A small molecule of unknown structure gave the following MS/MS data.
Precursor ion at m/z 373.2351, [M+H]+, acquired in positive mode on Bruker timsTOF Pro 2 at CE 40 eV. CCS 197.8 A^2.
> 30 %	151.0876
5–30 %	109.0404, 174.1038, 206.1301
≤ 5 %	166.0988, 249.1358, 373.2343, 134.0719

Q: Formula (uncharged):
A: C19H28N6O2
Q: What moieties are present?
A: amide; methoxy; aniline nitrogen; pyrrolidine; pyrazole; pyrimidine
Q: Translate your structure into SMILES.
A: CCCn1ncc(C(=O)NCC2CC(OC)CN2c2cc(C)ncn2)c1C
